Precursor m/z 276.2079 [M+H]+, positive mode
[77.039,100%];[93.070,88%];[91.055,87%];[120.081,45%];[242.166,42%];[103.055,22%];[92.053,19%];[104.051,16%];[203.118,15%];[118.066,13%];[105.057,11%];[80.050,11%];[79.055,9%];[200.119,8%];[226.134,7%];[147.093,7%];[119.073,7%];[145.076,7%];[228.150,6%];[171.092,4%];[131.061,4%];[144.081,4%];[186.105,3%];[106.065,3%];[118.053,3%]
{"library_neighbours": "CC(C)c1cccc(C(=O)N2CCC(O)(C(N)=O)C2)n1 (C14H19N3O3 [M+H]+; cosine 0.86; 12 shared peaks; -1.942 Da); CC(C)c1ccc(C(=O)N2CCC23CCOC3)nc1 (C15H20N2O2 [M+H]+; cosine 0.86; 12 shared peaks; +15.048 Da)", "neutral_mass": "275.1998", "formula": "C16H25N3O", "precursor_ion": "C16H26N3O+", "fragments": "120.081 C8H10N+; 93.070 C7H9+; 91.055 C7H7+", "smiles": "CN1C(C)CN(C(=O)c2cccc(C(C)C)n2)CC1C", "instrument": "Bruker timsTOF Pro 2", "collision_energy": "60 eV", "ccs": "168.3"}
